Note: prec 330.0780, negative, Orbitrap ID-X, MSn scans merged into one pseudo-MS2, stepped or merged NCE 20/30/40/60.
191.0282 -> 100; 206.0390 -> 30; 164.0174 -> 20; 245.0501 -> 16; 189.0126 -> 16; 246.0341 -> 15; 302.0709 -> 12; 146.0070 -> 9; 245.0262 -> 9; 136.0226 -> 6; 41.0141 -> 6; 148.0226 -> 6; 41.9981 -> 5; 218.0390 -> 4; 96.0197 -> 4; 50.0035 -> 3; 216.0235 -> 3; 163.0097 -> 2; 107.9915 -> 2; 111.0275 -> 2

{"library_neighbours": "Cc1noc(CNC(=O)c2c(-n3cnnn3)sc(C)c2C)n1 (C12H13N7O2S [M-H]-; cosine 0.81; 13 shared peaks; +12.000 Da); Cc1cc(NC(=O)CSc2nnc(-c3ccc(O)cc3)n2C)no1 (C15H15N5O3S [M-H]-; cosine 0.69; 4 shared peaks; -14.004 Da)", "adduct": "[M-H]-", "candidate_formulas": "C13H13N7O2S (+0.4 ppm), C17H14FNO5 (-1.0 ppm), C12H14F5NO4 (+3.0 ppm), C14H15F2NO6 (-4.4 ppm); 35 CHNOPSFCl formulas within 5 ppm", "formula": "C13H13N7O2S", "fragments": "246.0341 C11H8N3O2S-; 206.0390 C9H8N3OS-; 164.0174 C8H6NOS-; 146.0070 C8H4NS-; 136.0226 C7H6NS-", "rdbe": "11", "smiles": "Cc1noc(CNC(=O)c2c(-n3cnnn3)sc3c2CCC3)n1"}
